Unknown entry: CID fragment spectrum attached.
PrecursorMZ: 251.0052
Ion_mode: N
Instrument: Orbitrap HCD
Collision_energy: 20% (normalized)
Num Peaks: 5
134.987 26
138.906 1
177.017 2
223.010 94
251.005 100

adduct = [M-H]-
neutral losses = CO (carbon monoxide) to 223.010
formula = C8H4N4O6
rdbe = 9
groups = nitro; benzene ring
smiles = O=c1[nH]c2cc([N+](=O)[O-])c([N+](=O)[O-])cc2[nH]c1=O
name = dnqx
